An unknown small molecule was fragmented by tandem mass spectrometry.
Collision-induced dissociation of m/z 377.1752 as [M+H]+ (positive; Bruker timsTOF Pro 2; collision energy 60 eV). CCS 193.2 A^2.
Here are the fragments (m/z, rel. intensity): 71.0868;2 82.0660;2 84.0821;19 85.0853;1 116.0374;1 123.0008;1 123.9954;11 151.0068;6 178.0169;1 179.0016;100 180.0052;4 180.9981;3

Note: [M+H]+ assumed; M = 377.1752 - 1.0073 = 376.1679 Da.
How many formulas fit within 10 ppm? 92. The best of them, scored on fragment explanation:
C16H26ClFN4O3 +0.5 ppm, 96%
C17H24N6O2S -0.6 ppm, 96%
C14H22F2N6O4 +2.3 ppm, 95%
C19H25ClN4O2 +3.5 ppm, 95%
C18H25N4O3P +4.0 ppm, 95%
Explained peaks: C19H25ClN4O2 ties C17H24N6O2S. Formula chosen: C19H25ClN4O2 (+3.5 ppm, RDBE 9).
So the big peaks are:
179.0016 C8H4ClN2O+, loss of C11H22N2O
151.0068 C7H4ClN2+, loss of C12H22N2O2
84.0821 C5H10N+, loss of C14H16ClN3O2; tetrahydropyridinium (piperidine type)
Fragment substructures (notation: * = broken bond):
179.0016 *C(=O)c1n[nH]c2ccc(Cl)cc12
151.0068 *c1n[nH]c2ccc(Cl)cc12
84.0821 *C1CCN(*)CC1
Annotation: CCC(CC)C(=O)N1CCC(NC(=O)c2n[nH]c3ccc(Cl)cc23)CC1, C19H25ClN4O2
